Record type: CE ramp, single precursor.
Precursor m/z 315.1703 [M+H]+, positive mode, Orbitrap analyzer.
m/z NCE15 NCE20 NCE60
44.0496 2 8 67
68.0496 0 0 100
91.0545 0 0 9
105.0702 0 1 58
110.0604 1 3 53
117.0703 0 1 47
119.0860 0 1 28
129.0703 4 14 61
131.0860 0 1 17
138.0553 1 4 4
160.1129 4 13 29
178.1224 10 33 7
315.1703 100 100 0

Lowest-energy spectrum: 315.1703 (C18H23N2O3+) on top. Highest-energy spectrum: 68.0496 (C4H6N+) on top.
Question: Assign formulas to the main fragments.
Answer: 178.1224 C11H16NO+, 160.1129 C11H14N+, 131.0860 C10H11+, 129.0703 C10H9+, 119.0860 C9H11+, 117.0703 C9H9+, 110.0604 C6H8NO+, 105.0702 C8H9+
Question: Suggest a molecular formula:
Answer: C18H22N2O3
Question: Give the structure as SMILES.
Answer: Cc1noc(C)c1CC(=O)N(C)CC1Cc2ccccc2CO1
